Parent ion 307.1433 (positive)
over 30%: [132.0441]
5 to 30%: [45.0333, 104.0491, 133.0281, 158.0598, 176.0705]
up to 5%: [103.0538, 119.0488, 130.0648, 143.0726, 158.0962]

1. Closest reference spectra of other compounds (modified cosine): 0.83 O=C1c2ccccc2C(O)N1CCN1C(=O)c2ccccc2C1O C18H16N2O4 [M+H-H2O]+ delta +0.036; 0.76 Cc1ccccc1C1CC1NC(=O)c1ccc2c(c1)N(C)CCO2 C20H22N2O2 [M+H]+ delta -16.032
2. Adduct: [M+H]+
3. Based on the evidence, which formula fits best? C19H18N2O2
4. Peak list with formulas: 176.0705 C10H10NO2+, 132.0441 C8H6NO+, 104.0491 C7H6N+
5. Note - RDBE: 12
6. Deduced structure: Cn1cc(C2c3ccccc3C(=O)N2CCO)c2ccccc21
7. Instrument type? Orbitrap ID-X
8. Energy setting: NCE 60
